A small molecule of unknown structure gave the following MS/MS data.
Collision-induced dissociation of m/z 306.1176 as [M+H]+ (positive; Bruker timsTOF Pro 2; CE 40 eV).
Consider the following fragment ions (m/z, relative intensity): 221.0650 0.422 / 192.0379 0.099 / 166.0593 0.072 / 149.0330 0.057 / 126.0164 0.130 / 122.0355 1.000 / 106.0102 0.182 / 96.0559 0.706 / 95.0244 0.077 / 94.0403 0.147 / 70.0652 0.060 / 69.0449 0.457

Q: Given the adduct [M+H]+, what is the neutral mass? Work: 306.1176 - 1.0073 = 305.1103 Da.
Candidate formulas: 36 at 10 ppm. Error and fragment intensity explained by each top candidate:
C12H18F2N3O2P -0.5 ppm, 100%
C11H14F3N5O2 +1.2 ppm, 100%
C14H13F2N5O +4.9 ppm, 100%
C10H20N5O2PS +9.1 ppm, 100%
Tie-break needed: C11H14F3N5O2 = C14H13F2N5O on fragment coverage. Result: C11H14F3N5O2 (+1.2 ppm, RDBE 6).
How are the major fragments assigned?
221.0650 C7H8F3N4O+, loss of C4H7NO
192.0379 C6H5F3N3O+, loss of C5H10N2O
126.0164 C3H3F3NO+, loss of C8H12N4O
106.0102 C3H2F2NO+, loss of C8H13FN4O
96.0559 C4H6N3+, loss of C7H9F3N2O2
94.0403 C4H4N3+, loss of C7H11F3N2O2
69.0449 C3H5N2+, loss of C8H10F3N3O2
Fragmentation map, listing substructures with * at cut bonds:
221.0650 *Cn1cc(NC(=O)NCC(F)(F)F)cn1
126.0164 *C(=O)NCC(F)(F)F
96.0559 *Cn1cc(N*)cn1
94.0403 *Cn1cc(N*)cn1
Our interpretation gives N-cyclopropyl-2-(4-{[(2,2,2-trifluoroethyl)carbamoyl]amino}-1H-pyrazol-1-yl)acetamide (C11H14F3N5O2): O=C(Cn1cc(NC(=O)NCC(F)(F)F)cn1)NC1CC1
